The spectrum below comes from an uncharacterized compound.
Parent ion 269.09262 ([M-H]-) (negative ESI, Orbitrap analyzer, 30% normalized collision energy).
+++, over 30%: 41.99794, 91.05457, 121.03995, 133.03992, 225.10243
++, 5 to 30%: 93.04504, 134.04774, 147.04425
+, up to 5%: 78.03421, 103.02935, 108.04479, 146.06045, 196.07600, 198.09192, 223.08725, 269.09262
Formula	C15H14N2O3
Smiles	O=C(NC(Cc1ccccc1)C(=O)O)c1cccnc1
Name	3-phenyl-2-[(pyridin-3-yl)formamido]propanoic acid
